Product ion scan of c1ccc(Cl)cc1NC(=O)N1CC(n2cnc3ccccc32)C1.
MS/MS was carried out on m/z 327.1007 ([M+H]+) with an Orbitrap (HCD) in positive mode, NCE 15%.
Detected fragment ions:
| Ion m/z | relative abundance | Ion |
| :-: | :-: | :-: |
| 56.0491 | 48 | C3H6N+ |
| 119.0598 | 102 | C7H7N2+ |
| 327.1005 | 999 | C17H16ClN4O+ |
